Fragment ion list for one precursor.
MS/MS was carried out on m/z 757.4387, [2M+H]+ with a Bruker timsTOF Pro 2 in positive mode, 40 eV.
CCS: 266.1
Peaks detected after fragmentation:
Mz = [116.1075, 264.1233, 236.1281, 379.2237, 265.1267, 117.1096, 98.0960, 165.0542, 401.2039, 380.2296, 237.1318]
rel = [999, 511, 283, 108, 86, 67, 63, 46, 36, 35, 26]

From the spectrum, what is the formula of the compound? C20H30N2O5. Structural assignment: COc1cc(OC)cc(C(=O)NC(C(=O)NC2CCCCC2O)C(C)C)c1. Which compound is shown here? 2-[(3,5-dimethoxyphenyl)formamido]-N-(2-hydroxycyclohexyl)-3-methylbutanamide.
